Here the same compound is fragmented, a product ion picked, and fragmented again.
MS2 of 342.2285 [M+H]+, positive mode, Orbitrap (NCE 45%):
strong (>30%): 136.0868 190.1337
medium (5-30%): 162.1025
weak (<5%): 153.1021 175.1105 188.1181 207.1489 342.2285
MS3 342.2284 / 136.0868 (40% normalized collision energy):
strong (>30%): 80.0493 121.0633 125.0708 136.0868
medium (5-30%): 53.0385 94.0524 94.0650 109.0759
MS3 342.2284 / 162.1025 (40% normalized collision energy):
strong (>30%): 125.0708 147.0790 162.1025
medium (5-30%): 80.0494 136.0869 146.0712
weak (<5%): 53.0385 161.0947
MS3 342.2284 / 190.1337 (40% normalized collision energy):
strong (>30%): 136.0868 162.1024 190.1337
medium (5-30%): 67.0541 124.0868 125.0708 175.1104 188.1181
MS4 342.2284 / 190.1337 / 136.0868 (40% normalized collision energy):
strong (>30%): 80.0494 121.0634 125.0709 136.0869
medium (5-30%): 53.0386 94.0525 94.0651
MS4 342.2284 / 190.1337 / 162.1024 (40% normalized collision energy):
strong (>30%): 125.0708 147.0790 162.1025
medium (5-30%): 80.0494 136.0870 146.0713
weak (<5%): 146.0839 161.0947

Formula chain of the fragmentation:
C19H28N5O+, minus C12H18N2O gives C7H10N3+
C19H28N5O+, minus C10H16N2O gives C9H12N3+
C19H28N5O+, minus C8H12N2O gives C11H16N3+, minus C4H6 gives C7H10N3+
C19H28N5O+, minus C8H12N2O gives C11H16N3+, minus C2H4 gives C9H12N3+
Question: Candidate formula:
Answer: C19H27N5O
Question: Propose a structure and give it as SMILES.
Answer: C1C(COc2ccc(C(C)(C)C)nn2)CCN1c1ncc(CC)cn1
